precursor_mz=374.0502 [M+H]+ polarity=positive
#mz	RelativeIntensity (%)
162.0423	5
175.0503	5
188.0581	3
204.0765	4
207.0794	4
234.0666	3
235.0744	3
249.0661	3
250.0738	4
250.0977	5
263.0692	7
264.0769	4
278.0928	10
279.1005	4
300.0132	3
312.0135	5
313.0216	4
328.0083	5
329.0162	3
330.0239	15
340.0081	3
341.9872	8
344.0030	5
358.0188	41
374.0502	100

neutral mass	373.0426
formula	C17H16BrN3O2
fragments	358.0188 C16H13BrN3O2+; 330.0239 C15H13BrN3O+; 278.0928 C16H12N3O2+
smiles	COc1cc2ncnc(N(C)c3cccc(Br)c3)c2cc1OC
name	EBE-A22
instrument	Orbitrap ID-X, MSn scans merged into one pseudo-MS2
collision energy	merged NCE 20/40/60
